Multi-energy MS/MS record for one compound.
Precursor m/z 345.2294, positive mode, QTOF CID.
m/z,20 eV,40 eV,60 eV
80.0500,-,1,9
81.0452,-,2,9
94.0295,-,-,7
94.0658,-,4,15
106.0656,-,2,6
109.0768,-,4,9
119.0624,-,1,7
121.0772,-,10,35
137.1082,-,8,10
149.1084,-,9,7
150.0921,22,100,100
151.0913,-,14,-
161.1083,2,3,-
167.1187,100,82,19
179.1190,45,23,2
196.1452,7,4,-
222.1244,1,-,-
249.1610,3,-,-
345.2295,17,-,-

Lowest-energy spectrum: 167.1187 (C9H15N2O+) on top. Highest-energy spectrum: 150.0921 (C9H12NO+) on top.
1. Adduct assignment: [M+H]+
2. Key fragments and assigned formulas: 179.1190 C10H15N2O+; 167.1187 C9H15N2O+; 150.0921 C9H12NO+; 121.0772 C7H9N2+; 94.0658 C6H8N+
3. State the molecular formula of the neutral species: C19H28N4O2
4. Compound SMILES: CCn1nccc1C1OCCC1CNC(=O)c1cc(CC(C)C)c[nH]1
5. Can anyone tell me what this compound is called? N-{[(2R,3S)-2-(1-ethyl-1H-pyrazol-5-yl)oxolan-3-yl]methyl}-4-(2-methylpropyl)-1H-pyrrole-2-carboxamide
